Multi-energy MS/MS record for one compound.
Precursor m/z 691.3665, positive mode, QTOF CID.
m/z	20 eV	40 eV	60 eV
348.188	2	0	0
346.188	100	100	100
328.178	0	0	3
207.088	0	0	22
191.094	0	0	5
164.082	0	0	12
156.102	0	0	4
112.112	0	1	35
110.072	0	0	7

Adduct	[2M+H]+
Formula	C17H23N5O3
Smiles	CCCC12CCCN1C(=O)N(C1CCN(c3cnn(C)c3)C1=O)C2=O
